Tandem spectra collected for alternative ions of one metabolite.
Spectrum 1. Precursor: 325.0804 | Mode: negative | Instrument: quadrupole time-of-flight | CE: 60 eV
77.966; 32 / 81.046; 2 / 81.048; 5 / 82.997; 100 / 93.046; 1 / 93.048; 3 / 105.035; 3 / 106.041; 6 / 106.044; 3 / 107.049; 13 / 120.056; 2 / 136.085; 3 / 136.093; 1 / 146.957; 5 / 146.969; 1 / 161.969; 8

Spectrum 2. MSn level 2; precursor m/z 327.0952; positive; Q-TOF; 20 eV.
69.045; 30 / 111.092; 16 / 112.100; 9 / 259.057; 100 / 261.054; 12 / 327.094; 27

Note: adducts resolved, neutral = 326.0877 from 325.0804 as [M-H]-, 326.0879 from 327.0952 as [M+H]+.
- Empirical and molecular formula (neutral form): C13H18N4O2S2
- Determine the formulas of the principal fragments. from the [M-H]- precursor, 161.969 C4H4NO2S2-; 146.957 C4H3O2S2-; 106.041 C5H4N3-; 82.997 C4H3S-; 77.966 NO2S-
- Can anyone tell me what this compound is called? 1-ethyl-2-(1H-imidazol-2-yl)-4-(thiophene-2-sulfonyl)piperazine
- Report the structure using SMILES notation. CCN1CCN(S(=O)(=O)c2cccs2)CC1c1ncc[nH]1
